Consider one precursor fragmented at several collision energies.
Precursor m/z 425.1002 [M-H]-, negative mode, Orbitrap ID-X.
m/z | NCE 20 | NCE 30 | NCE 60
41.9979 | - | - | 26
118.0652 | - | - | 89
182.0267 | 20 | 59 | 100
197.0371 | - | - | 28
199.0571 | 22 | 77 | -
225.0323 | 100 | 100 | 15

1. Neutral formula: C22H22N2O3S2
2. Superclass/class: Benzene and substituted derivatives / Benzenesulfonamides
3. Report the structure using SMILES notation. NS(=O)(=O)c1ccc(CCNC(=O)C(Sc2ccccc2)c2ccccc2)cc1
